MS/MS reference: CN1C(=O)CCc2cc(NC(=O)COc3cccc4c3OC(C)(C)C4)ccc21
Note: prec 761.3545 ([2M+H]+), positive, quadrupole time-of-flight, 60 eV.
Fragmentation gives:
BIG PEAKS [>30%]:
381.182
MID-SIZE PEAKS [5-30%]:
177.104, 177.091, 219.111, 161.070, 217.098, 177.056, 189.104, 174.092
Collision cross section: 284.5
